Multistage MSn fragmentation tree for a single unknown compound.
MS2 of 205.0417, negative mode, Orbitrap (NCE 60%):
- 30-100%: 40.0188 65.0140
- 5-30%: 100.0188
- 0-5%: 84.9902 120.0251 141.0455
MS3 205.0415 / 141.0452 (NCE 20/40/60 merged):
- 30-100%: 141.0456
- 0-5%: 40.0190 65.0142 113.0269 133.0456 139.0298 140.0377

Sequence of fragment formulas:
C10H6FN2O2-, minus CHFO2 gives C9H5N2-
Adduct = [M-H]-
Formula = C10H7FN2O2
Smiles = O=C(O)c1cc(-c2ccc(F)cc2)n[nH]1
